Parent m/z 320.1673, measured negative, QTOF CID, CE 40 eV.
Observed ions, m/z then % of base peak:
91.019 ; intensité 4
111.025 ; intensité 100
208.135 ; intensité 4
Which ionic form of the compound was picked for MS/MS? [M-H]-
What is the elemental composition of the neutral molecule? C18H24FNO3
Any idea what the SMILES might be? O=C(O)C1CC2CCCCC2N1CCCOc1ccc(F)cc1
